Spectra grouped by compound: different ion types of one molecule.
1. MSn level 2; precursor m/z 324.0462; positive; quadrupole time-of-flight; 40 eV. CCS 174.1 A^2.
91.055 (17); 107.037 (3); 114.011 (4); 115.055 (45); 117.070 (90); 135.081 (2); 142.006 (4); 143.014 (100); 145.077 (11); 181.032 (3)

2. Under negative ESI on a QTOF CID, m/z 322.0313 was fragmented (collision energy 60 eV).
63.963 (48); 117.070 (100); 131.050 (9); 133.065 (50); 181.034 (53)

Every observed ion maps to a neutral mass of 323.0389 from 324.0462 as [M+H]+; 323.0386 from 322.0313 as [M-H]-.
Formula: C15H14ClNO3S
Fragments: from the [M-H]- precursor, 181.034 C9H9O2S-, 117.070 C9H9-, 63.963 O2S-
Smiles: O=S(=O)(Nc1c(O)cccc1Cl)c1ccc2c(c1)CCC2
